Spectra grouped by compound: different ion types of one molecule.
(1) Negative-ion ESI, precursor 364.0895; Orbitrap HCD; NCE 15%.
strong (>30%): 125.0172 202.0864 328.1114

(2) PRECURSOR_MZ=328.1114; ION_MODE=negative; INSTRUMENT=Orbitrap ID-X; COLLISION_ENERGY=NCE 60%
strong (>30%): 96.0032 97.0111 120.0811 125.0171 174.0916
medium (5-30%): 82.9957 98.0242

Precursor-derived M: 329.1201 from 364.0895 as [M+Cl]-; 329.1187 from 328.1114 as [M-H]-.
Q: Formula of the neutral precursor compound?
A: C17H19N3O2S
Q: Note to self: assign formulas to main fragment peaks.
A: from the [M+Cl]- precursor, 328.1114 C17H18N3O2S-, 202.0864 C12H12NO2-
Q: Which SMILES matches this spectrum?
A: Cc1ccc(NC(=O)CCC(=O)NN=Cc2cccs2)cc1C
